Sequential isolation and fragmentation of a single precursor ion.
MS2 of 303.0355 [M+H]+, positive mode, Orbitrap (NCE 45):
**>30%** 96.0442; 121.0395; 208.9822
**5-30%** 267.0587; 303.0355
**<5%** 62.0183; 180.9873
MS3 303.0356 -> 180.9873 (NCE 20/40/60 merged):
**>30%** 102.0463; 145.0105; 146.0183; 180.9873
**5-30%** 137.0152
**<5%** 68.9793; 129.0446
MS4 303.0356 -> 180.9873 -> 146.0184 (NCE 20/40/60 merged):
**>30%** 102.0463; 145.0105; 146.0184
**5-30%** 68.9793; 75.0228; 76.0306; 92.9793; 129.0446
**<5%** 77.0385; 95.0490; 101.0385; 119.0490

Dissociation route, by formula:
C15H12ClN2OS+ -(C6H6N2O)-> C9H6ClS+ -(Cl)-> C9H6S+
Give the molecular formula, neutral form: C15H11ClN2OS
Canonical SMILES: Cc1ccc2c(Cl)c(C(=O)Nc3cccnc3)sc2c1
